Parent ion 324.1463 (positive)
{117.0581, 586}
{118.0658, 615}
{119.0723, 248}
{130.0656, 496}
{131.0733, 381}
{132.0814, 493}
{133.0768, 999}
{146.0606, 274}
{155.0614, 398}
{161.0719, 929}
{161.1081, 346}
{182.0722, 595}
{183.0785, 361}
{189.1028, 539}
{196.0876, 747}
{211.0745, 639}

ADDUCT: [M+H]+
NEUTRAL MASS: 323.1382
CANDIDATE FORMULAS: C11H23Cl2N7 (-0.5 ppm), C17H17N5O2 (+2.5 ppm), C14H21ClF3N3 (+4.4 ppm), C11H19F2N5O4 (-4.6 ppm); 35 CHNOPSFCl formulas within 10 ppm
FORMULA: C17H17N5O2
FRAGMENTS: 189.1028 C11H13N2O+; 161.0719 C9H9N2O+; 155.0614 C10H7N2+; 133.0768 C8H9N2+; 132.0814 C9H10N+; 130.0656 C9H8N+; 118.0658 C8H8N+; 117.0581 C8H7N+
SMILES: n1cnc2onc(C)c2c1Nc1ccc2c(c1)CCC(=O)N2CC
NAME: 1-ethyl-6-({3-methyl-[1,2]oxazolo[5,4-d]pyrimidin-4-yl}amino)-1,2,3,4-tetrahydroquinolin-2-one
INSTRUMENT: Bruker timsTOF Pro 2
COLLISION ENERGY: 60 eV
CCS: 184.3
